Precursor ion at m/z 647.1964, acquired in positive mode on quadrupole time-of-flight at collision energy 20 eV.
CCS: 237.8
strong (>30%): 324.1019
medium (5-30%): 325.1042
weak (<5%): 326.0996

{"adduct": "[2M+H]+", "formula": "C14H17N3O4S", "rdbe": "8"}
